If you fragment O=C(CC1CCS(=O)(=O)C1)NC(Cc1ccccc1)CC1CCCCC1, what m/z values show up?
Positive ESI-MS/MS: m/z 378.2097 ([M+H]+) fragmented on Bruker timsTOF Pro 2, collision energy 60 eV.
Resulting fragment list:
(91.0546 100)
(105.0702 21)
(133.0324 21)
(161.0273 6)
(131.0861 5)
(117.0704 4)
(79.0538 4)
(67.0545 4)
(69.0705 3)
(65.0385 3)
(84.0450 2)
(103.0543 2)
(77.0383 2)
(81.0694 2)
Collision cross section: 194.2
